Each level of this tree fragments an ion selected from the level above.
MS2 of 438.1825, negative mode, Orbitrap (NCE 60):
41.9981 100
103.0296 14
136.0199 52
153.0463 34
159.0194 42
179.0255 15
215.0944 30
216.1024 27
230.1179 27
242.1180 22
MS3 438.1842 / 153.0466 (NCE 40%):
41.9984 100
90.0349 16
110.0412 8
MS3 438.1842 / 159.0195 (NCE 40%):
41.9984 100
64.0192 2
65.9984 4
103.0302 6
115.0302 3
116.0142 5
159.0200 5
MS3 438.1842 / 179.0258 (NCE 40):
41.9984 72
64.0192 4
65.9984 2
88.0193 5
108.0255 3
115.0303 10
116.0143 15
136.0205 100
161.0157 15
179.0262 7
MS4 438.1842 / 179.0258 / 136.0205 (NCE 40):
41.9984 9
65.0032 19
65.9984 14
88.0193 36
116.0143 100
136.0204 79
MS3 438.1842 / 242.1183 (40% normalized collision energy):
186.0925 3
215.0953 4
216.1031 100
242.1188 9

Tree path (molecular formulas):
C24H25FN3O4-, minus C17H19NO3 gives C7H6FN2O-
C24H25FN3O4-, minus C16H22FNO2 gives C8H3N2O2-
C24H25FN3O4-, minus C16H21NO2 gives C8H4FN2O2-, minus CHNO gives C7H3FNO-
C24H25FN3O4-, minus C9H9FN2O2 gives C15H16NO2-
ADDUCT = [M-H]-
FORMULA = C24H26FN3O4
SMILES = CC1c2cc3c(cc2C2(CCCC2)CN1C(=O)Nc1ccc(F)c(C(N)=O)c1)OCCO3
